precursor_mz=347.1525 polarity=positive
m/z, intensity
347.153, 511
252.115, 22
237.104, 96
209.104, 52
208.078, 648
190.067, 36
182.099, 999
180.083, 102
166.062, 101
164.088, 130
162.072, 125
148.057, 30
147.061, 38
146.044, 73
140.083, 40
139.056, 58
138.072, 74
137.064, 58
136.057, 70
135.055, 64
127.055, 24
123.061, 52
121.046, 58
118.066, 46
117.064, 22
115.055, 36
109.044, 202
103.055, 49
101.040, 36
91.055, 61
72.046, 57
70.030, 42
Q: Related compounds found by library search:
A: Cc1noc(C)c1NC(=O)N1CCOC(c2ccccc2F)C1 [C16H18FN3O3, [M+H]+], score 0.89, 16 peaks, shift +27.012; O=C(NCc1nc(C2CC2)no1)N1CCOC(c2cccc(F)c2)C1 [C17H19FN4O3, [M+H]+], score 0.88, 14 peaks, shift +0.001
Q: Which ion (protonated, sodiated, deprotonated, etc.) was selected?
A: [M+H]+
Q: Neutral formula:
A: C17H19FN4O3
Q: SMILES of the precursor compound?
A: O=C(NCc1nc(C2CC2)no1)N1CCOC(c2ccccc2F)C1
Q: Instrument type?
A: Bruker timsTOF Pro 2
Q: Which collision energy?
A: stepped 20/40/60 eV
Q: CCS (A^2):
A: 184.3
